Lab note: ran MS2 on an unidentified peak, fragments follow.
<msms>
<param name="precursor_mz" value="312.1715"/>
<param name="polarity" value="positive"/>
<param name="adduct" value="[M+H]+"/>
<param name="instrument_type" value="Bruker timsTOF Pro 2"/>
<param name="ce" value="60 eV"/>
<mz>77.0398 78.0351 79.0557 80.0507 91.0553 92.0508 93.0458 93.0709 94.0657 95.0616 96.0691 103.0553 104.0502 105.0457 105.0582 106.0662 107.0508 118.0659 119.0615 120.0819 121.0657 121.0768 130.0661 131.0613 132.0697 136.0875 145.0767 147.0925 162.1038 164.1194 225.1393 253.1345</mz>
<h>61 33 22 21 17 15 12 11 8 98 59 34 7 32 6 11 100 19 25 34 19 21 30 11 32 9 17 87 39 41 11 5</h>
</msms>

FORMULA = C18H21N3O2
GROUPS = amide; phenol; benzene ring; pyridine; pyrrolidine
SMILES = O=C(CCc1ccccc1O)Nc1ccc(N2CCCC2)cn1
